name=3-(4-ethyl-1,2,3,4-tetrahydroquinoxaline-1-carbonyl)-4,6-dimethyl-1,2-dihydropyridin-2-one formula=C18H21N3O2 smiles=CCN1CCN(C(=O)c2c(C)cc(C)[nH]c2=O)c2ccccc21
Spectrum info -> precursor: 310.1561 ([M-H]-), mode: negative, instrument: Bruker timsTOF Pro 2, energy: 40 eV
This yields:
92.051 (6.8) C6H6N-
104.051 (8.2) C7H6N-
117.045 (5.4) C7H5N2-
121.053 (11.2) C7H7NO-
122.060 (8.9) C7H8NO-
130.053 (4.1) C8H6N2-
131.061 (5.4) C8H7N2-
132.069 (100.0) C8H8N2-
148.041 (61.0) C8H6NO2-
159.093 (2.4) C10H11N2-
161.108 (53.5) C10H13N2-
310.156 (4.9) C18H20N3O2-
